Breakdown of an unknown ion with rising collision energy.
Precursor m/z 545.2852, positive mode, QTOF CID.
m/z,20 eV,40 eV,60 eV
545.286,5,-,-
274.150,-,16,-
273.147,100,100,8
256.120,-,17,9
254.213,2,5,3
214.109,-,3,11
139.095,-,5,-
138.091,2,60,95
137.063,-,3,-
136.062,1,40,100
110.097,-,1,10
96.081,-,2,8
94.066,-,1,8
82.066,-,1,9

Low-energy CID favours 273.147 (C13H17N6O+), whereas high-energy CID favours 136.062 (C5H6N5+).
Q: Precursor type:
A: [2M+H]+
Q: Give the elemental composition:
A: C13H16N6O
Q: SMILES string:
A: O=C1CCC(Nc2nccn3cnnc23)C2(CCC2)N1
